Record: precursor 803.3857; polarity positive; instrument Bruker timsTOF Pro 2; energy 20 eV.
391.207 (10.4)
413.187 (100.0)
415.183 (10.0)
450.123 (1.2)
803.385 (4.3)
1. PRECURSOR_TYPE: [2M+Na]+
2. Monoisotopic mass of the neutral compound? 390.1977
3. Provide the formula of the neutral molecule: C21H30N2O3S
4. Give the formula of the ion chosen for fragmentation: C42H60N4NaO6S2+
